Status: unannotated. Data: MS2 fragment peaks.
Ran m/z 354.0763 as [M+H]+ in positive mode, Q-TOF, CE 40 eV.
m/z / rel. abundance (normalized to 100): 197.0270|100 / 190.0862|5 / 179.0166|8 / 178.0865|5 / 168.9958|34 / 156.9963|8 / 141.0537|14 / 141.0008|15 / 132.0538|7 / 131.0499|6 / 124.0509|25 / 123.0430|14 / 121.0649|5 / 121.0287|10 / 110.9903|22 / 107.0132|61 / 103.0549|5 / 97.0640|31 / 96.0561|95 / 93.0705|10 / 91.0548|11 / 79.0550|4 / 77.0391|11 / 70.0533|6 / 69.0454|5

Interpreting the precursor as [M+H]+ gives M = 354.0763 - 1.0073, i.e. 353.0690 Da.
Of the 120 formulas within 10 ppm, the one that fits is C14H15N3O6S (+2.5 ppm, RDBE 9).
Formulas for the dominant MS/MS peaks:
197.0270 C9H9O3S+, loss of C5H7N3O3
168.9958 C7H5O3S+, loss of C7H11N3O3
124.0509 C5H6N3O+, loss of C9H10O5S
107.0132 C6H3O2+, loss of C8H13N3O4S
96.0561 C4H6N3+, loss of C10H10O6S
So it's c12cccc(S(=O)(=O)Nc3cnn(C)c3C(=O)O)c1OCCCO2, which fits C14H15N3O6S.
